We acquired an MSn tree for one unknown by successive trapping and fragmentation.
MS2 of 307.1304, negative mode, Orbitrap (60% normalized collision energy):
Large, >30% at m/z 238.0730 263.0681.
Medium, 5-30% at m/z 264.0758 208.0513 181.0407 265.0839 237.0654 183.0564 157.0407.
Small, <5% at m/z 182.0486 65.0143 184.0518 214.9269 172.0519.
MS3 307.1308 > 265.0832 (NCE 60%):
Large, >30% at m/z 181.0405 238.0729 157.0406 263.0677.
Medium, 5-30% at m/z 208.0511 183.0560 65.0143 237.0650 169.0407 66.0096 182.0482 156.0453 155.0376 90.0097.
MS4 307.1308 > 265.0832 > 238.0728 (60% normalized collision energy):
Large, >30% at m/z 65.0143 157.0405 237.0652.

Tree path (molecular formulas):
C16H15N6O- -(C3H6)-> C13H9N6O- -(CHN)-> C12H8N5O-
adduct: [M-H]-
formula: C16H16N6O
class: Organoheterocyclic compounds > Indoles and derivatives > Hydroxyindoles
smiles: CC(C)n1nc(-c2cc3cc(O)ccc3[nH]2)c2c(N)ncnc21
